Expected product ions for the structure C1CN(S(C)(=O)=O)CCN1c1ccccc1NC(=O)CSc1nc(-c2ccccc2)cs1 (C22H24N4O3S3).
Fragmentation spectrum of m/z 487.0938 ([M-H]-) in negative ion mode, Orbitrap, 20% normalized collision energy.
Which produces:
413.1105 100
191.9937 61
160.0217 54
487.0930 46
176.0166 30
206.0093 24
254.0958 17
231.9885 12
326.0628 12
57.9751 8
175.0325 5
